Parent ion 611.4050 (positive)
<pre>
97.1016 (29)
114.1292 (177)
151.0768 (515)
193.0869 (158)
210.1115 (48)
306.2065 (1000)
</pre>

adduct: [2M+H]+
neutral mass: 305.1991
formula: C18H27NO3
fragments: 306.2065 C18H28NO3+, 210.1115 C11H16NO3+, 193.0869 C11H13O3+, 151.0768 C9H11O2+, 114.1292 C7H16N+
smiles: C1CCCCC(NC(=O)CCc2ccc(OC)c(OC)c2)C1
instrument: Bruker timsTOF Pro 2
collision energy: 20/40/60 eV combined
ccs: 254.9
